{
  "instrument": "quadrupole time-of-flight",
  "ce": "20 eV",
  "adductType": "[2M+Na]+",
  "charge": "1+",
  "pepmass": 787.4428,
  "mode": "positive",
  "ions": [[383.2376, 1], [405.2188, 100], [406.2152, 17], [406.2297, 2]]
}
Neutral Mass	382.2256
Formula	C23H30N2O3
